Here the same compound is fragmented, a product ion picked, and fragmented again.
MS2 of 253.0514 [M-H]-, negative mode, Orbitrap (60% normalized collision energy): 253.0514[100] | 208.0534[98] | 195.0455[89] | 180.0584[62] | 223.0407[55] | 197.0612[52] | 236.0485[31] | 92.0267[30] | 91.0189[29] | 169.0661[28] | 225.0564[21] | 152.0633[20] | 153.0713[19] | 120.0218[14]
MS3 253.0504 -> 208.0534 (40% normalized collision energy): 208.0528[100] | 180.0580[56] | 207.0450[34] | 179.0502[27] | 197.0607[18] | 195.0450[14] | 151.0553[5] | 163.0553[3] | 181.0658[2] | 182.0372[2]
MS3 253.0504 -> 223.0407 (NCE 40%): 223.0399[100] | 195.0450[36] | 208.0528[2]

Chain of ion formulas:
C15H9O4- -(CHO2)-> C14H8O2-
C15H9O4- -(CH2O)-> C14H7O3-
FORMULA	C15H10O4
NAME	3,7-dihydroxyflavone
SMILES	c1(O)ccc2c(=O)c(O)c(-c3ccccc3)oc2c1
